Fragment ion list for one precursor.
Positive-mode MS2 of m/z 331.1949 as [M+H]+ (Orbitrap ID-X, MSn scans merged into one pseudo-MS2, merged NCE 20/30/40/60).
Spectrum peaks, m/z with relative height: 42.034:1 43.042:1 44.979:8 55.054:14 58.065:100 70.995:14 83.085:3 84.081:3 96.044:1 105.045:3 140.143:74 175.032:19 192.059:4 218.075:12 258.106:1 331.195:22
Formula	C18H26N4S
Smiles	CC1(C)CC(NCc2csc(-c3ccccn3)n2)CC(C)(C)N1
Name	2,2,6,6-tetramethyl-N-{[2-(pyridin-2-yl)-1,3-thiazol-4-yl]methyl}piperidin-4-amine
